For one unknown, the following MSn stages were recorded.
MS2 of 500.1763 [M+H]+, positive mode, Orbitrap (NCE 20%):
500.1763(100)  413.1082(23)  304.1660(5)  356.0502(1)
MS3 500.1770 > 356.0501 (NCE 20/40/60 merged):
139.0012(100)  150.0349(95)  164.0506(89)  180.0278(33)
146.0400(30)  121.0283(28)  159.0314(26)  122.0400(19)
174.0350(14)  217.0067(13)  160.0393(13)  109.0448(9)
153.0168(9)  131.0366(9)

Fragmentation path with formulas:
C24H27FN5O4S+ -(C7H16N2O)-> C17H11FN3O3S+
Q: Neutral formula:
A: C24H26FN5O4S
Q: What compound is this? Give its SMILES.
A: O=C(NCCCN1CCOCC1)c1ccc(OCc2nnc(C(=O)Nc3ccccc3F)s2)cc1
Q: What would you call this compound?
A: N-(2-FLUOROPHENYL)-5-[(4-{[3-(MORPHOLIN-4-YL)PROPYL]CARBAMOYL}PHENOXY)METHYL]-1,3,4-THIADIAZOLE-2-CARBOXAMIDE
